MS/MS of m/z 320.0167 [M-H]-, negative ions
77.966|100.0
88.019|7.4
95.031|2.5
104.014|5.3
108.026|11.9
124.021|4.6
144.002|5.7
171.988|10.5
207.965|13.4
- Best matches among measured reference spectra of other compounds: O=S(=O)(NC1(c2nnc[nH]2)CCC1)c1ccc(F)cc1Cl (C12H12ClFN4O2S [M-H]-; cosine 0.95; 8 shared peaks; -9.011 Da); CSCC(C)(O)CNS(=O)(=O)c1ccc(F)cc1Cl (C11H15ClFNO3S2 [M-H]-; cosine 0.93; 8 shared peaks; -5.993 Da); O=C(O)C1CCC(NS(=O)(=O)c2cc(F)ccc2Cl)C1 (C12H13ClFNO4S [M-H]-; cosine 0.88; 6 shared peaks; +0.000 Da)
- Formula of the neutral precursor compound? C12H13ClFNO4S
- Detected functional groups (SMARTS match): carboxylic acid; sulfonamide; benzene ring; aryl fluoride; aryl chloride
- In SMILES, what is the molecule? O=C(O)C1CCC(NS(=O)(=O)c2ccc(F)cc2Cl)C1
- Which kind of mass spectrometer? Bruker timsTOF Pro 2
- CE: 60 eV
- Collision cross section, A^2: 163.3
